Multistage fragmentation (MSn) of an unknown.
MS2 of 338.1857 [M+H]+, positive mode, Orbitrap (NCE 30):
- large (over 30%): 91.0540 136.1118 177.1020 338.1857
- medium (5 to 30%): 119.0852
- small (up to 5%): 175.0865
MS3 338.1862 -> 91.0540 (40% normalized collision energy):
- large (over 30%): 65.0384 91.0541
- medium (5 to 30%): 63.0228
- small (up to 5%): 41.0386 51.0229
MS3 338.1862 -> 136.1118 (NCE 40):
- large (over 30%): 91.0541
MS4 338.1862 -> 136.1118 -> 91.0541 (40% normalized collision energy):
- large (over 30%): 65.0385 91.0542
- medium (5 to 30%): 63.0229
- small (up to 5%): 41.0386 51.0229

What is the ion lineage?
C20H24N3O2+ -(C13H17N3O2)-> C7H7+
C20H24N3O2+ -(C11H10N2O2)-> C9H14N+ -(C2H7N)-> C7H7+
Formula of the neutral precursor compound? C20H23N3O2
Assigned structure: CCN1C(=O)Cc2cc(NC(=O)NCCCc3ccccc3)ccc21
